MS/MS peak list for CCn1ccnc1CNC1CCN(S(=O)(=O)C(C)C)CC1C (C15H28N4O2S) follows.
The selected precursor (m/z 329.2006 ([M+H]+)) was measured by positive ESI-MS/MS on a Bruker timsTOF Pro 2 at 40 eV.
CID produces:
81.045 17
97.076 10
98.097 3
109.076 100
